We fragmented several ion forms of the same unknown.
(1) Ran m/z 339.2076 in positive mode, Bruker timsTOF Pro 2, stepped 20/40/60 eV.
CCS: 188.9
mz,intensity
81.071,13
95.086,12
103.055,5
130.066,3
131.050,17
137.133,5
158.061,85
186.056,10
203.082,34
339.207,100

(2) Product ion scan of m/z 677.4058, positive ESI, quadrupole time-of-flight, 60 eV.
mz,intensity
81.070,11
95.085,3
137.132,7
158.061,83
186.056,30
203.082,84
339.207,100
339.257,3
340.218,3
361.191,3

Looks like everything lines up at 338.2003 from 339.2076 as [M+H]+, 338.1993 from 677.4058 as [2M+H]+ neutral.
Formula	C21H26N2O2
Fragments	from the [M+H]+ precursor, 203.082 C11H11N2O2+; 186.056 C11H8NO2+; 158.061 C10H8NO+; 95.086 C7H11+; 81.071 C6H9+
Smiles	O=C(Cc1cc2ccccc2c(=O)[nH]1)NC1CCCCC12CCCC2
